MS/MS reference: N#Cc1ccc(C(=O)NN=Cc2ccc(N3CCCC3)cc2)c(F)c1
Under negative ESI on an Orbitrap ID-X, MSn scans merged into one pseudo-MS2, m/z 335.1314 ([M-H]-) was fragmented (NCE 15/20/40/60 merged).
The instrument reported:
91.030 20
98.024 42
100.018 11 C7H2N-
108.056 15
141.045 26 C9H5N2-
245.058 9 C15H7N3O-
246.066 14 C15H8N3O-
273.077 15 C16H9N4O-
285.077 26 C17H9N4O-
315.123 100 C19H15N4O-
